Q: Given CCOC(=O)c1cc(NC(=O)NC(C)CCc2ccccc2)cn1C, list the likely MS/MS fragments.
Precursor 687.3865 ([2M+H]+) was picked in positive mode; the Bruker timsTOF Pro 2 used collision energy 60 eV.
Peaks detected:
strong (>30%): 123.056 169.098
medium (5-30%): 91.054 97.076 141.066 149.035 150.128 166.061 195.076
weak (<5%): 96.068 133.102 212.104 344.196
Ion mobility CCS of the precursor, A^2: 269.9
